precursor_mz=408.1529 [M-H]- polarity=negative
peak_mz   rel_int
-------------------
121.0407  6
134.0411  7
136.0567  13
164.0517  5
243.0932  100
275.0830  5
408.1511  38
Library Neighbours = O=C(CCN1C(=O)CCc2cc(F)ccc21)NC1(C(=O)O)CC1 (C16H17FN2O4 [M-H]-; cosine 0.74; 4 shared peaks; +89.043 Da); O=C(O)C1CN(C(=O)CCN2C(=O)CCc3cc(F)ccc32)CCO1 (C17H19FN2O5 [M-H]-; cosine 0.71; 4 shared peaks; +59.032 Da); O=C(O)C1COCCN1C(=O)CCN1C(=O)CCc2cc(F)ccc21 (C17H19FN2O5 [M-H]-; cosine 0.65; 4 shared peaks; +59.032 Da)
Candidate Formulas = C23H21F2N3O2 (0.0 ppm), C25H25ClFNO (-1.7 ppm), C14H27ClF3N3O5 (+2.5 ppm), C10H26ClF2N9O2S (+3.7 ppm); 69 CHNOPSFCl formulas within 5 ppm
Formula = C23H21F2N3O2
Groups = amide; benzene ring; pyridine; aryl fluoride
Smiles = Cc1cc(CNC(=O)c2cncc(C(=O)NCc3ccc(F)c(C)c3)c2)ccc1F
Instrument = Orbitrap ID-X
Collision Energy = 30% (normalized)
